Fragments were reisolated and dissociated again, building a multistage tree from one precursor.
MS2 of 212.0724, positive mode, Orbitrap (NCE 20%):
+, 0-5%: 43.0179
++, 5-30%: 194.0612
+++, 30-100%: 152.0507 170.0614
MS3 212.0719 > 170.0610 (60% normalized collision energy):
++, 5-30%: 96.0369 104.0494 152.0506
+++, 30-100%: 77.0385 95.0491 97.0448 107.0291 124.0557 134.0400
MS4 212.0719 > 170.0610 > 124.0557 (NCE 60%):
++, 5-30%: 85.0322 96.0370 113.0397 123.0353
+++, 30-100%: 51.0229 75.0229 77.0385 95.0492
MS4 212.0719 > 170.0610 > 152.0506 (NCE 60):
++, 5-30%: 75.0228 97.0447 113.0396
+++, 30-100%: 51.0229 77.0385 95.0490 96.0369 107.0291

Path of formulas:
C10H11FNO3+ -(C2H2O)-> C8H9FNO2+ -(CH2O2)-> C7H7FN+
C10H11FNO3+ -(C2H2O)-> C8H9FNO2+ -(H2O)-> C8H7FNO+
{"adduct": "[M+H]+", "formula": "C10H10FNO3", "smiles": "c1(N(C)C(C)=O)c(F)cccc1C(=O)O"}
